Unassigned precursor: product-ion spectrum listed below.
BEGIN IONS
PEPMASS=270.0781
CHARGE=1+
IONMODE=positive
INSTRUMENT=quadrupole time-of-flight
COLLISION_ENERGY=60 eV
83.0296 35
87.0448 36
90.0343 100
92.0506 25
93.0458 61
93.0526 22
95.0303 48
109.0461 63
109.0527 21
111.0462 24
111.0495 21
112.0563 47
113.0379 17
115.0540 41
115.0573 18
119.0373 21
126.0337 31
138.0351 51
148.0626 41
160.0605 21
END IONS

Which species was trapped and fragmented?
[M+H]+
Anyone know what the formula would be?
C12H12FNO5
Molecule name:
4-(1,4-dioxane-2-amido)-3-fluorobenzoic acid
Can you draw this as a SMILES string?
O=C(O)c1ccc(NC(=O)C2COCCO2)c(F)c1
